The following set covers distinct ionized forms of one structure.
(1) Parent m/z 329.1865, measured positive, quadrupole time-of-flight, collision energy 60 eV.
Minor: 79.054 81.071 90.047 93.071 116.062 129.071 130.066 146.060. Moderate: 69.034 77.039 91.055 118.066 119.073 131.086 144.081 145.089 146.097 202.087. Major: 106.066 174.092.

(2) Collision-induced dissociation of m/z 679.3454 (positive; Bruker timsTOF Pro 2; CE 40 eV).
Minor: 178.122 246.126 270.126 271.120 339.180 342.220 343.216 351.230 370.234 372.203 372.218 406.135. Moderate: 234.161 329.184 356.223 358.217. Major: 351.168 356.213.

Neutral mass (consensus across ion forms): 328.1792 from 329.1865 as [M+H]+; 328.1781 from 679.3454 as [2M+Na]+
{"formula": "C19H24N2O3", "fragments": "from the [2M+Na]+ precursor, 351.168 C19H24N2NaO3+", "name": "1-[4-(2-{7-oxa-2-azaspiro[3.5]nonan-2-yl}-2-oxoethyl)phenyl]pyrrolidin-2-one", "smiles": "C(C(=O)N1CC2(CCOCC2)C1)c1ccc(N2CCCC2=O)cc1"}
